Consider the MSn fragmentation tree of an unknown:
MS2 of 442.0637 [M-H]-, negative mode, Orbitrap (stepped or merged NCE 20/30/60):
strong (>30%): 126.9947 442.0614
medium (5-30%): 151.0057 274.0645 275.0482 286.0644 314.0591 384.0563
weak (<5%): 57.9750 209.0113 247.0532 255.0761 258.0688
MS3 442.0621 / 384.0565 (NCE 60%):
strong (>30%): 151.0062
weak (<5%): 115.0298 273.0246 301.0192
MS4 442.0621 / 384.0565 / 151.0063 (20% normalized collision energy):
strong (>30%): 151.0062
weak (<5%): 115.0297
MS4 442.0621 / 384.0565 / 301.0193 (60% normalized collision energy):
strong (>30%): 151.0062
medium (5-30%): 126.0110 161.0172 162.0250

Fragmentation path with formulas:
C21H17ClN3O4S-, minus C2H2O2 gives C19H15ClN3O2S-
Formula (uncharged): C21H18ClN3O4S. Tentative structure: Cc1sc(NC(=O)COc2ccc(Cl)cc2)nc1-c1ccc2c(c1)NC(=O)C(C)O2.
